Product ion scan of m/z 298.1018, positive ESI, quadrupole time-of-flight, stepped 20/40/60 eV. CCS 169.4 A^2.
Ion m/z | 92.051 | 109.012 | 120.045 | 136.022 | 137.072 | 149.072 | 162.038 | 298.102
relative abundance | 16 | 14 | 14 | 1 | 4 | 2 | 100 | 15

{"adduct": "[M+H]+", "neutral_mass": "297.0936", "formula": "C16H15N3OS", "smiles": "Cc1ncccc1C(=O)NCCc1nc2ccccc2s1"}
